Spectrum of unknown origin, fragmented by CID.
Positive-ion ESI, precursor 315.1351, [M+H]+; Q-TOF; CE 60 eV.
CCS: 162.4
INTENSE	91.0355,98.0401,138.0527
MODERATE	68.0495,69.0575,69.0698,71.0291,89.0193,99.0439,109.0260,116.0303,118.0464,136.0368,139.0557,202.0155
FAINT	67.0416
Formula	C12H21F3N2O2S
Smiles	CC(C)=CCN1CC(C(F)(F)F)C(S(=O)(=O)N(C)C)C1
